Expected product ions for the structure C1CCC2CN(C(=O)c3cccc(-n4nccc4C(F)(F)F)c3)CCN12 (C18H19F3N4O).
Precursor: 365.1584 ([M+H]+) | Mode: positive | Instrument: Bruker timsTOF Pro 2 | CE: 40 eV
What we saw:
<pre>
'239.044' '100' C11H6F3N2O+
'211.048' '28' C10H6F3N2+
'191.042' '5'
'322.117' '4' C16H15F3N3O+
'125.108' '3' C7H13N2+
'184.038' '2'
</pre>
Collision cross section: 184.4
